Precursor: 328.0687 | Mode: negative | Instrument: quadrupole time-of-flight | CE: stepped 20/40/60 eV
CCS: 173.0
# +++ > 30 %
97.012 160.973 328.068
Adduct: [M-H]-
Neutral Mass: 329.0756
Formula: C14H19NO4S2
Smiles: c1(C)csc(S(=O)(=O)N2C(C(=O)O)CC3CCCCC32)c1
